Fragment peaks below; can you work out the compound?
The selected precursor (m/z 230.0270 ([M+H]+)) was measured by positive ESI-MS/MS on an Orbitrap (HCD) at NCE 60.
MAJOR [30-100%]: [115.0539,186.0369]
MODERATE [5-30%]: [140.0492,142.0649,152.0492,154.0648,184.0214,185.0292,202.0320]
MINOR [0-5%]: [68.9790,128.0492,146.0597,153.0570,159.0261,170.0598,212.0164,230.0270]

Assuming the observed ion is [M+H]+, M is 230.0270 - 1.0073 = 229.0197 Da.
For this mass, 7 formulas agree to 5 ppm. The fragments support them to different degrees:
C12H7NO2S -0.1 ppm, 100%
C6H6F3NO5 -0.4 ppm, 52%
C7H8ClN5S +3.6 ppm, 1%
Top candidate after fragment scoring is C12H7NO2S at -0.1 ppm with RDBE 10.
Product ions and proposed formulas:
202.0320 C11H8NOS+, loss of carbon monoxide (CO)
186.0369 C11H8NS+, loss of carbon dioxide (CO2)
185.0292 C11H7NS+, loss of CHO2
184.0214 C11H6NS+, loss of formic acid (or H2O + CO) (CH2O2)
Cleavage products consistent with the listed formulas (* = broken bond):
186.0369 *c1cc2cc3ccccc3nc2s1
185.0292 *c1cc2cc3ccccc3nc2s1
184.0214 *c1cc2cc3ccccc3nc2s1
Verdict: O=C(O)c1cc2cc3ccccc3nc2s1 (formula C12H7NO2S).
Class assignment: Quinolines and derivatives
